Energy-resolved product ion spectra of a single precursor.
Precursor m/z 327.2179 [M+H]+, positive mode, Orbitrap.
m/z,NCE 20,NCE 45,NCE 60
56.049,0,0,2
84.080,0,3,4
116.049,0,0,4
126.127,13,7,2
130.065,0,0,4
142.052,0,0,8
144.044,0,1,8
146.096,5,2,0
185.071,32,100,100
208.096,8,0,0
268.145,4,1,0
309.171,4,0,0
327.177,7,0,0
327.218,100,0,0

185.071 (C11H9N2O+) becomes the base peak at high energy, while 327.218 (C19H27N4O+) holds that role at low energy.
Q: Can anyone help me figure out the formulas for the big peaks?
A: 185.071 C11H9N2O+, 126.127 C8H16N+
Q: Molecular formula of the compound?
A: C19H26N4O
Q: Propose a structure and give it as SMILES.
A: C(C)(C)N1CCC(NC(=O)c2cn(C)nc2-c2ccccc2)CC1
